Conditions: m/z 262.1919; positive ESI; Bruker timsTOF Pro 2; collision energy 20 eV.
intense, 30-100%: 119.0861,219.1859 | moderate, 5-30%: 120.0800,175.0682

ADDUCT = [M+H]+
FORMULA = C15H23N3O
RDBE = 6
NAME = 4-[(2,4-dimethylphenyl)methyl]-1,4-diazepane-1-carboxamide
SMILES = Cc1ccc(CN2CCCN(C(N)=O)CC2)c(C)c1
